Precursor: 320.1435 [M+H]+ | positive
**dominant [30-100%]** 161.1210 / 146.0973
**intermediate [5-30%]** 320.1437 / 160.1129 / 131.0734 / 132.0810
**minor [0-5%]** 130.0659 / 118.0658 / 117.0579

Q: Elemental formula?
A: C16H21N3O2S
Q: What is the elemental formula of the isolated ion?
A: C16H22N3O2S+
Q: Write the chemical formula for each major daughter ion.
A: 161.1210 C11H15N+; 160.1129 C11H14N+; 146.0973 C10H12N+; 132.0810 C9H10N+; 131.0734 C9H9N+
Q: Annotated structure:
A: C(C)c1cccc2c1N(S(=O)(=O)c1cn(C)c(C)n1)CCC2
Q: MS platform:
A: Bruker timsTOF Pro 2
Q: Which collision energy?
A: 20/40/60 eV combined
Q: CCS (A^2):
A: 171.5
